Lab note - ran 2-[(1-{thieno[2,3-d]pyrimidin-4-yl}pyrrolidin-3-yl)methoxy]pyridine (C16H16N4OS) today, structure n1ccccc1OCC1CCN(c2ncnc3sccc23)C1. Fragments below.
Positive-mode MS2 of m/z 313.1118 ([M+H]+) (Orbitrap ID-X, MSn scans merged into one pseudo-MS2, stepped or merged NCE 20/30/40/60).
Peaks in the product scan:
**MEDIUM [5–30 %]** 55.0542 [C4H7+],107.9901,190.0433 [C9H8N3S+],313.1115 [C16H17N4OS+]
**TALL [> 30 %]** 64.0181 [C4H2N+],135.0011 [C6H3N2S+],164.0276 [C7H6N3S+],218.0747 [C11H12N3S+]
